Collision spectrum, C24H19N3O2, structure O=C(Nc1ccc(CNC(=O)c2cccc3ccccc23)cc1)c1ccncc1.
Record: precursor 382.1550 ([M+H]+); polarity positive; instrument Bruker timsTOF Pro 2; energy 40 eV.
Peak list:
strong (>30%): 106.029 [C6H4NO+] 107.049 211.087 [C13H11N2O+]
medium (5-30%): 78.034 [C5H4N+] 155.050 [C11H7O+]
weak (<5%): 105.045 [C6H5N2+] 127.055 [C10H7+] 129.070 [C10H9+] 172.076 [C11H10NO+] 199.087 [C12H11N2O+]
